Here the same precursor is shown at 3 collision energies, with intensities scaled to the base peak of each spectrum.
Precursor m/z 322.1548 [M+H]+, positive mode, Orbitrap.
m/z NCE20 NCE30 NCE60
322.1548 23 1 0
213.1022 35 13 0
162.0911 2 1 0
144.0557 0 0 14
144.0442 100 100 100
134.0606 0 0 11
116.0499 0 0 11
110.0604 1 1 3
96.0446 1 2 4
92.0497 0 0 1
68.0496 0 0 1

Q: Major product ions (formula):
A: 213.1022 C13H13N2O+, 144.0442 C9H6NO+, 134.0606 C8H8NO+, 116.0499 C8H6N+
Q: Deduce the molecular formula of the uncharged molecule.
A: C19H19N3O2
Q: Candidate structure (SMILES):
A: Cc1ccc(OC2CCN(C(=O)c3ccc4cc[nH]c4c3)C2)nc1
